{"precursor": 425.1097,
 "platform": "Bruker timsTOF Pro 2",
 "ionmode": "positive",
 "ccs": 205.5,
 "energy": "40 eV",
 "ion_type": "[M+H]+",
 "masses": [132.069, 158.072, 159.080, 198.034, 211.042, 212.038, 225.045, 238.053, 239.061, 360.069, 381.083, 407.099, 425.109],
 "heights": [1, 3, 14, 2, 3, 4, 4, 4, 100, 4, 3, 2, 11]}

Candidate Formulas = C15H25ClF3O6P (-1.2 ppm), C18H18F2N4O4S (+1.7 ppm), C15H25ClN4O4S2 (+4.4 ppm), C13H21N4O10P (+6.8 ppm), C15H22ClFN4O5S (+9.6 ppm); 262 CHNOPSFCl formulas within 10 ppm
Formula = C18H18F2N4O4S
Smiles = COc1cc(F)cc(F)c1C1CN(c2nc3cc(S(N)(=O)=O)ccc3[nH]2)CCO1
